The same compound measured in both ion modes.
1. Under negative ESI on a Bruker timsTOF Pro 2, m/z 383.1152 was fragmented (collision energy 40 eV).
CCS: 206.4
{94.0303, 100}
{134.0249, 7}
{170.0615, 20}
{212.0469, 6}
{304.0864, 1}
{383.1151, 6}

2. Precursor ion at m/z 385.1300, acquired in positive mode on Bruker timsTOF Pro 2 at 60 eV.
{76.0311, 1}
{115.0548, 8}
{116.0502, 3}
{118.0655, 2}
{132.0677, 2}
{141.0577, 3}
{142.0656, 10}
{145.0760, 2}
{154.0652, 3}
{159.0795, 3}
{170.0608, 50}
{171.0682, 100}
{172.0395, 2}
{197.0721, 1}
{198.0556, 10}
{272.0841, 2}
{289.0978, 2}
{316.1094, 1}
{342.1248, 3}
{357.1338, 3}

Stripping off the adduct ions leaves 384.1225 from 383.1152 as [M-H]-; 384.1227 from 385.1300 as [M+H]+.
Question: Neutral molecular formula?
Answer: C22H16N4O3
Question: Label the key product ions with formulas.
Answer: from the [M-H]- precursor, 212.0469 C11H6N3O2-, 170.0615 C11H8NO-, 134.0249 C7H4NO2-, 94.0303 C5H4NO-
Question: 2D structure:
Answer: O=C(Nc1ccc(Oc2ncccn2)cc1)c1cccc(Oc2ccncc2)c1
Question: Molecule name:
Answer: 3-(pyridin-4-yloxy)-N-[4-(pyrimidin-2-yloxy)phenyl]benzamide
